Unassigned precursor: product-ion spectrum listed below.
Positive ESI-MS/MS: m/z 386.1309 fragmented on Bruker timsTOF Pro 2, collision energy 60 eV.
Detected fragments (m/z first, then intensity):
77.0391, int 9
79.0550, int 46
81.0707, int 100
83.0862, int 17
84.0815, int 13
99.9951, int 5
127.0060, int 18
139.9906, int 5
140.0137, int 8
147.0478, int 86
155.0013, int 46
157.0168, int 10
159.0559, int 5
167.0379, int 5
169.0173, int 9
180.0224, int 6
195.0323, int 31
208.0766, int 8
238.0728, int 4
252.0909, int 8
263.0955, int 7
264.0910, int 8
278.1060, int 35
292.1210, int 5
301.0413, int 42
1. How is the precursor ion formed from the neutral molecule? [M+H]+
2. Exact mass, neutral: 385.1227
3. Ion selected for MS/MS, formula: C17H25ClN3O3S+
4. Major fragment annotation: 301.0413 C12H14ClN2O3S+, 278.1060 C14H17ClN3O+, 195.0323 C9H8ClN2O+, 155.0013 C6H4ClN2O+, 147.0478 C6H11O2S+, 127.0060 C5H4ClN2+, 81.0707 C6H9+, 79.0550 C6H7+
5. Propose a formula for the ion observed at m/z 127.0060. C5H4ClN2+
6. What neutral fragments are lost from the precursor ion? C5H11N (piperidine) to 301.0413
7. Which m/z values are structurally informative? 84.0815 = tetrahydropyridinium (piperidine type)
8. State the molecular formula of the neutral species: C17H24ClN3O3S
9. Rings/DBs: 7
10. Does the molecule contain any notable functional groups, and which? amide; aniline nitrogen; pyridine; piperidine; aryl chloride
11. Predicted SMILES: c1(C(=O)N2CCCCC2)cnc(NCC2CCCS(=O)(=O)C2)c(Cl)c1
